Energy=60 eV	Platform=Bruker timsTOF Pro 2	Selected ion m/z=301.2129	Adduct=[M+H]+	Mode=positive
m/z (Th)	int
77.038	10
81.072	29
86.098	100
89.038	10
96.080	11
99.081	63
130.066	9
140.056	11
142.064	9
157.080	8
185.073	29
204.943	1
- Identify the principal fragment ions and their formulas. 130.066 C9H8N+; 99.081 C6H11O+; 96.080 C6H10N+; 89.038 C7H5+; 86.098 C5H12N+; 81.072 C6H9+; 77.038 C6H5+
- Which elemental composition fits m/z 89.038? C7H5+
- Loss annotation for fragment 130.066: C6H21NO4
- Which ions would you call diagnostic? 86.098 = leucine/isoleucine immonium
- What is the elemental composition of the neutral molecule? C15H28N2O4
- How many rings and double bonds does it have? 3
- What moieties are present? amide; alcohol
- Annotation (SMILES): CC(C)CC(NC(=O)C1OC(C)CC1C)C(=O)NCCO
